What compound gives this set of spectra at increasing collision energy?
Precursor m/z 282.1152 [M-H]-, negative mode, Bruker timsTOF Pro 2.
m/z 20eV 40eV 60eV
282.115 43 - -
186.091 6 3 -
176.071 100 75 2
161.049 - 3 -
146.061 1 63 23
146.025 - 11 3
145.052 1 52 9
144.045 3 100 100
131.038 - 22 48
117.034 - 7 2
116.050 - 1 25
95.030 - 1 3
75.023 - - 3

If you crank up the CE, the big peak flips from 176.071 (C10H10NO2-) to 144.045 (C9H6NO-).
Propose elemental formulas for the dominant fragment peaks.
176.071 C10H10NO2-, 146.061 C9H8NO-, 144.045 C9H6NO-
Give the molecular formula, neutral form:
C14H18FNO4
Structure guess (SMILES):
COC(C)(C(=O)NC(C)CC(=O)O)c1ccccc1F
